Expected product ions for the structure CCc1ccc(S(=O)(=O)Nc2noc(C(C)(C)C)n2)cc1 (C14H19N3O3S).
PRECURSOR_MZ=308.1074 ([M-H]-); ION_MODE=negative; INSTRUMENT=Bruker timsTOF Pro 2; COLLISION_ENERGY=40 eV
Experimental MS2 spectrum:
[(63.9620,4) [O2S-], (105.0705,35) [C8H9-], (121.0663,7), (145.0768,2), (169.0328,100) [C8H9O2S-], (194.0159,6), (209.0387,48)]
CCS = 177.2
